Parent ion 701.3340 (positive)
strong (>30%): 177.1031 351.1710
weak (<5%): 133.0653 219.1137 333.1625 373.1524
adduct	[2M+H]+
neutral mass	350.1630
formula	C21H22N2O3
rdbe	12
groups	amide; lactam; benzene ring
smiles	O=C(CC1CCOc2ccccc21)Nc1cccc(N2CCCC2=O)c1
instrument	Bruker timsTOF Pro 2
collision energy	40 eV
ccs	251.7
